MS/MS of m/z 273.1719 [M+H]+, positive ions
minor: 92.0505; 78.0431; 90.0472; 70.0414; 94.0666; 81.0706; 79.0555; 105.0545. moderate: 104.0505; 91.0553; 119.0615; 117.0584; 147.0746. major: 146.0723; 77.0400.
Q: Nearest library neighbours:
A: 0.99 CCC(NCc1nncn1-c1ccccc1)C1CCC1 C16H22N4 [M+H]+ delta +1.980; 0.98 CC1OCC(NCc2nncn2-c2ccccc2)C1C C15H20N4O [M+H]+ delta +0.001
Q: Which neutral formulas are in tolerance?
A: C12H21FN4O2 (-0.8 ppm), C15H20N4O (+3.4 ppm), C9H22F2N4O3 (-5.0 ppm), C8H17FN10 (+9.0 ppm); 11 CHNOPSFCl formulas within 10 ppm
Q: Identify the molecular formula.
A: C15H20N4O
Q: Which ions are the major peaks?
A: 146.0723 C8H8N3+, 92.0505 C6H6N+, 77.0400 C6H5+
Q: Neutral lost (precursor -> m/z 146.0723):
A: C7H13NO
Q: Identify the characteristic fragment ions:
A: 77.0400 = phenyl
Q: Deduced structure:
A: CC1(C)COCC1NCc1nncn1-c1ccccc1
Q: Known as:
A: 4,4-dimethyl-N-[(4-phenyl-4H-1,2,4-triazol-3-yl)methyl]oxolan-3-amine
Q: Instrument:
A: Bruker timsTOF Pro 2
Q: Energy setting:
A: 60 eV
Q: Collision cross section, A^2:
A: 164.6
